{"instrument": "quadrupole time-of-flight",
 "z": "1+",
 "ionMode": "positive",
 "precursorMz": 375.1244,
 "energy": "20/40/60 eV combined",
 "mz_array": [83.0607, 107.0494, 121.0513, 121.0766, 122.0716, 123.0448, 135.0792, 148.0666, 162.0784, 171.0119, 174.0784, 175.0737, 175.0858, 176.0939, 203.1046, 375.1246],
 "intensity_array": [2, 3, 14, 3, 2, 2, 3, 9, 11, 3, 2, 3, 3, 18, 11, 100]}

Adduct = [M+H]+
Fragments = 203.1046 C9H11N6+; 176.0939 C8H10N5+; 121.0513 C5H5N4+
Formula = C16H18N6O3S
Rdbe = 11
Groups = methoxy, aniline nitrogen, sulfonamide, benzene ring, piperazine
Smiles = COc1ccc(S(=O)(=O)N2CCN(c3ccc4nncn4n3)CC2)cc1
